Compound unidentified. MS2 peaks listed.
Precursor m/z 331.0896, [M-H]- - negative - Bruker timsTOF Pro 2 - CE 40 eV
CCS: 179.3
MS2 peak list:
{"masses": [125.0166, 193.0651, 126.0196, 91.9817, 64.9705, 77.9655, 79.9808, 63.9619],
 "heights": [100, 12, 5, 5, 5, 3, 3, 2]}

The [M-H]- assignment implies a neutral mass of 331.0896 + 1.0073 = 332.0969 Da.
Formula: C14H21ClN2O3S, +2.2 ppm, RDBE 5 (one of 83 candidates at 10 ppm).
My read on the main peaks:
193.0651 C6H13N2O3S-, loss of C8H7Cl
125.0166 C7H6Cl-, loss of C7H14N2O3S
91.9817 CH2NO2S-, loss of C13H18ClNO
77.9655 NO2S-, loss of C14H20ClNO
64.9705 HO2S-, loss of C14H19ClN2O
These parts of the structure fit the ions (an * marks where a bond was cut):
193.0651 *NS(=O)(=O)N1CC(C)OC(C)C1
125.0166 *Cc1cccc(Cl)c1
91.9817 *CNS(*)(=O)=O
77.9655 *NS(*)(=O)=O
Best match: CC1CN(S(=O)(=O)NCCc2cccc(Cl)c2)CC(C)O1 [C14H21ClN2O3S]
